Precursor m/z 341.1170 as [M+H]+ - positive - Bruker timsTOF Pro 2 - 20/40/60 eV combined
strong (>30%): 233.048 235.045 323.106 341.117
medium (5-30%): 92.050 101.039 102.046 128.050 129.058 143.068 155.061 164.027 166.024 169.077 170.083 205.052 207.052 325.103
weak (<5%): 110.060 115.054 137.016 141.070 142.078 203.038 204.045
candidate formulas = C18H17ClN4O (+1.9 ppm), C11H14ClFN10 (+6.4 ppm), C11H22ClN4O4P (+8.8 ppm); 83 CHNOPSFCl formulas within 10 ppm
formula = C18H17ClN4O
neutral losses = H2O (water) to 323.106
groups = amide; benzene ring; pyridine; pyrazole; aryl chloride
smiles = Cc1ccc(NC(=O)c2ccc(-n3nc(C)c(Cl)c3C)cc2)nc1
